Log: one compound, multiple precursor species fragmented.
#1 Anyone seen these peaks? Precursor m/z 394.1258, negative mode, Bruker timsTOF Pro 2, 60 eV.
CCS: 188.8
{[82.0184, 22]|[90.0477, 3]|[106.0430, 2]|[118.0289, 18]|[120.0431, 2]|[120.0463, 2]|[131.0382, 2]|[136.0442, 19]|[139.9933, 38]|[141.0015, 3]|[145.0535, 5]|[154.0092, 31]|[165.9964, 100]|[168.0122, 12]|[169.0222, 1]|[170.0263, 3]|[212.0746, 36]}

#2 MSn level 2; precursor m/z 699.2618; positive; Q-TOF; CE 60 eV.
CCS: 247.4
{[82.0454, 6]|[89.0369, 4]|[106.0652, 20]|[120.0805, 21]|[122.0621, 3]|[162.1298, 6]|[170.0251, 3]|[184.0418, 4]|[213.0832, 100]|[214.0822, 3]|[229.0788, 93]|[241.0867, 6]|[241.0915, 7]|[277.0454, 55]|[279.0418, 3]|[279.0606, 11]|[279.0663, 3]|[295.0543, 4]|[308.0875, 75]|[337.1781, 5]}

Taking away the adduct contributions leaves 349.1276 from 394.1258 as [M+HCOO]-, 349.1273 from 699.2618 as [2M+H]+.
FORMULA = C14H21F2N3O3S
FRAGMENTS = from the [2M+H]+ precursor, 308.0875 C11H16F2N3O3S+, 277.0454 C10H11F2N2O3S+, 213.0832 C10H11F2N2O+, 106.0652 C7H8N+, 82.0454 C2H6F2N+
SMILES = CC(C)N(C)S(=O)(=O)c1ccc(CNC(=O)NCC(F)F)cc1
NAME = 3-(2,2-difluoroethyl)-1-({4-[methyl(propan-2-yl)sulfamoyl]phenyl}methyl)urea
